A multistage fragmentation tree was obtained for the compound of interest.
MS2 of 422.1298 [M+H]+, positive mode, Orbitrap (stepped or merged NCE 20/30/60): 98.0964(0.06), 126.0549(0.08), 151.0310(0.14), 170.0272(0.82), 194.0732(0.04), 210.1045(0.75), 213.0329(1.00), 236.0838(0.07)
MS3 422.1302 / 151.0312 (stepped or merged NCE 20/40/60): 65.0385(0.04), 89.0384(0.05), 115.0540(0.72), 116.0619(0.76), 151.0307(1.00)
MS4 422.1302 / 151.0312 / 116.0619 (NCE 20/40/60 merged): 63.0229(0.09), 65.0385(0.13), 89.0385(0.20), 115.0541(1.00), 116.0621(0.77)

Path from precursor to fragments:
C20H25ClN3O3S+, minus C11H17N3O3S gives C9H8Cl+, minus Cl gives C9H8+
- what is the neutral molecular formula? C20H24ClN3O3S
- Predicted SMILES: CC1(c2ccc(Cl)cc2)CCN(C(=O)NCc2ncccc2S(C)(=O)=O)CC1
- Assigned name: 4-(4-chlorophenyl)-N-[(3-methanesulfonylpyridin-2-yl)methyl]-4-methylpiperidine-1-carboxamide
